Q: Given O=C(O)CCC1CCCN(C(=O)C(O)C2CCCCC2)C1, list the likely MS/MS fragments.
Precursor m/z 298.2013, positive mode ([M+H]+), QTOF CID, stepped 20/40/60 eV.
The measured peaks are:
mass/charge|Height|ion
298.202|63|C16H28NO4+
280.191|28|C16H26NO3+
204.063|15|
184.058|13|
167.031|7|
166.087|5|C9H12NO2+
159.042|10|
158.118|33|C8H16NO2+
140.108|100|C8H14NO+
138.092|11|C8H12NO+
123.081|10|C8H11O+
96.081|55|C6H10N+
95.086|27|C7H11+
81.070|15|C6H9+
79.055|10|C6H7+
67.055|7|C5H7+
CCS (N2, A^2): 171.5
